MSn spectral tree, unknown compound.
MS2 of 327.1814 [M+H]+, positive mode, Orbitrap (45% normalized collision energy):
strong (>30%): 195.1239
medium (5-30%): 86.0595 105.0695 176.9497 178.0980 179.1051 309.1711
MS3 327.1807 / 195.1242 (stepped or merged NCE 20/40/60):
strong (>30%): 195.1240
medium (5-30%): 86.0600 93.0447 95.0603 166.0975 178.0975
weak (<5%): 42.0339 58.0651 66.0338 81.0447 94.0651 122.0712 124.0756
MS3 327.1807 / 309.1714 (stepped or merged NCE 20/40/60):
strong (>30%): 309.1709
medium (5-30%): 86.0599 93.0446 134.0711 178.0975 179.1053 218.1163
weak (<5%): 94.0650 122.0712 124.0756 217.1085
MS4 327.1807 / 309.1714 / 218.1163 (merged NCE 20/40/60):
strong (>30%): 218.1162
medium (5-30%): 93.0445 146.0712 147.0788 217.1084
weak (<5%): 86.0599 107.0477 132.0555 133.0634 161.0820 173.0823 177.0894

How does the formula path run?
C18H23N4O2+, minus C9H8O gives C9H15N4O+
C18H23N4O2+, minus H2O gives C18H21N4O+, minus C7H7 gives C11H14N4O+
- Anyone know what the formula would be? C18H22N4O2
- Inferred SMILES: O=C(CCc1ccccc1)NCc1nccc(N2CCOCC2)n1
